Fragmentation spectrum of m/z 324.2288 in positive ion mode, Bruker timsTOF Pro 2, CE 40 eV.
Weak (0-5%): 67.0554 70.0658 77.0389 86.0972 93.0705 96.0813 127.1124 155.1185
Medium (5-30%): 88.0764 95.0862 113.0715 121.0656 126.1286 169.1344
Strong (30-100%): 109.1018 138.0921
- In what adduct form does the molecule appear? [M+H]+
- Based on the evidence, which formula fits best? C17H29N3O3
- Determine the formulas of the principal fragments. 169.1344 C9H17N2O+; 138.0921 C8H12NO+; 126.1286 C8H16N+; 121.0656 C8H9O+; 113.0715 C5H9N2O+; 109.1018 C8H13+; 95.0862 C7H11+; 88.0764 C4H10NO+
- Compound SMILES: CC1(C)CC(NC(=O)NC23CCCCC2NC(=O)C3)C(C)(C)O1
